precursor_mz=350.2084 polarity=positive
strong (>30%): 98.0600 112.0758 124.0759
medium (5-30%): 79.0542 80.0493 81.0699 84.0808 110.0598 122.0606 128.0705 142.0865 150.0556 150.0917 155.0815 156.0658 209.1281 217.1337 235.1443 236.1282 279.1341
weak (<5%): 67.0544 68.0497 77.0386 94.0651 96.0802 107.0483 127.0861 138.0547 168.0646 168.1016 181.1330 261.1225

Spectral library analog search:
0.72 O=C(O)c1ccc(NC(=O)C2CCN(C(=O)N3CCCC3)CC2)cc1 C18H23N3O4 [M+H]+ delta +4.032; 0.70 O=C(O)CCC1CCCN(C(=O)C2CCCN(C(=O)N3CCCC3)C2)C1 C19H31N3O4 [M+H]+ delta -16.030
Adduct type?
[M+H]+
Which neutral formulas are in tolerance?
C15H28FN3O5 (-0.5 ppm), C18H27N3O4 (+2.8 ppm), C13H27F4N3O3 (+6.5 ppm), C19H28FN3S (+6.7 ppm); 29 CHNOPSFCl formulas within 10 ppm
Determine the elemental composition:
C18H27N3O4
Precursor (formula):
C18H28N3O4+
What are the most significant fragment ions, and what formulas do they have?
217.1337 C13H17N2O+, 142.0865 C7H12NO2+, 124.0759 C7H10NO+, 112.0758 C6H10NO+, 98.0600 C5H8NO+
Substructure-indicative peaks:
84.0808 = tetrahydropyridinium (piperidine type)
Groups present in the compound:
carboxylic acid, amide, urea, piperidine, pyrrolidine
Give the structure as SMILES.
O=C(O)C1CC2CCC1N2C(=O)C1CCN(C(=O)N2CCCC2)CC1
Which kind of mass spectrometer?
Bruker timsTOF Pro 2
Which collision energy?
40 eV
Collision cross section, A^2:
179.4
